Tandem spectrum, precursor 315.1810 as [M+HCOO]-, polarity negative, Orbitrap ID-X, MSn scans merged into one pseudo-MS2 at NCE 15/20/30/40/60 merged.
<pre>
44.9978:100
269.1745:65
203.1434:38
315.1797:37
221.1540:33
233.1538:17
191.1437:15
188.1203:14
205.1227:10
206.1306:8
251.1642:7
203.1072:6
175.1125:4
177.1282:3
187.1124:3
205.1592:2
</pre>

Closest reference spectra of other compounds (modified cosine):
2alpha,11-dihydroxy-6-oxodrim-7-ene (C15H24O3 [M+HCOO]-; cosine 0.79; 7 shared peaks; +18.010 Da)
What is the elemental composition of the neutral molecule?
C15H26O4
Q: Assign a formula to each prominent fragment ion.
269.1745 C15H25O4-, 233.1538 C15H21O2-, 221.1540 C14H21O2-, 203.1434 C14H19O-, 191.1437 C13H19O-
What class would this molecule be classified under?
Alcohols and polyols
Natural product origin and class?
Terpenoids > Sesquiterpenoids
Identify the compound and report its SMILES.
CC1(C)CCCC2(C)C1C(O)C=C(CO)C2(O)CO
Name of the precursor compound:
12-Hydroxy-6-epi-albrassitriol
